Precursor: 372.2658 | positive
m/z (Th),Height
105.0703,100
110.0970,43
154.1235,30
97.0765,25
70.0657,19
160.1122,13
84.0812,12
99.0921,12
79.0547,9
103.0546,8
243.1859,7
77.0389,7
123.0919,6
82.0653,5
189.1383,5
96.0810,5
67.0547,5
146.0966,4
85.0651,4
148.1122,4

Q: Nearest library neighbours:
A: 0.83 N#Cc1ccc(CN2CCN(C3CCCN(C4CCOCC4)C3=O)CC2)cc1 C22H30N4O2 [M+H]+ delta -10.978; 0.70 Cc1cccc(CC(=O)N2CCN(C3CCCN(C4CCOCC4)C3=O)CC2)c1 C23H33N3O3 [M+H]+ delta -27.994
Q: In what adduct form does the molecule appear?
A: [M+H]+
Q: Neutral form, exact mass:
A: 371.2573
Q: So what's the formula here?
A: C22H33N3O2
Q: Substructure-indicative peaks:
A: 84.0812 = tetrahydropyridinium (piperidine type); 77.0389 = phenyl
Q: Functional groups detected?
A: lactam; tertiary amine; benzene ring; piperazine
Q: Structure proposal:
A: c1(CCN2CCN(C3CCCN(C4CCOCC4)C3=O)CC2)ccccc1
Q: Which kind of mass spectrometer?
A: Bruker timsTOF Pro 2
Q: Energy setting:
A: 60 eV
Q: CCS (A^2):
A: 190.0
